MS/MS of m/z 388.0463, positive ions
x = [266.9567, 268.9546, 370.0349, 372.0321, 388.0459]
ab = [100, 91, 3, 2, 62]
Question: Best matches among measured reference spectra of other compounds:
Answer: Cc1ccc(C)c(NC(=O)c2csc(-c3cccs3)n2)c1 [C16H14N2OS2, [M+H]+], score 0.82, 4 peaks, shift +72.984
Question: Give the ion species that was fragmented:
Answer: [M+H]+
Question: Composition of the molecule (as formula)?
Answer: C18H15BrFN3O
Question: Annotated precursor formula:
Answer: C18H16BrFN3O+
Question: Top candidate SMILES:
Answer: Cc1ccc(NC(=O)c2nn(-c3ccccc3F)cc2Br)c(C)c1
Question: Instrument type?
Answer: Bruker timsTOF Pro 2
Question: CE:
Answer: 20 eV
Question: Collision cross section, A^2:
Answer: 182.3
